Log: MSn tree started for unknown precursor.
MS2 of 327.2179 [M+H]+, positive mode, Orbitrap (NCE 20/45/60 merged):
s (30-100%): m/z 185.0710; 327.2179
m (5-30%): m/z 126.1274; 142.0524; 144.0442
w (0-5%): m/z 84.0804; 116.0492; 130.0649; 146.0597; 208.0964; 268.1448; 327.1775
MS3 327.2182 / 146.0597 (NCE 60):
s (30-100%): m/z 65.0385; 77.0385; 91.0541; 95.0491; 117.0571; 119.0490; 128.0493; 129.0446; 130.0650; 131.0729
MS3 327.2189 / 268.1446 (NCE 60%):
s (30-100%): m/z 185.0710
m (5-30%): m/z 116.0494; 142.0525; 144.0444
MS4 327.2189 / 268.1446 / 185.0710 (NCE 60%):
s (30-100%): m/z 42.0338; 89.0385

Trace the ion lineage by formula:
C19H27N4O+, minus C3H9N gives C16H18N3O+, minus C5H9N gives C11H9N2O+
formula: C19H26N4O
smiles: CC(C)N1CCC(NC(=O)c2cn(C)nc2-c2ccccc2)CC1
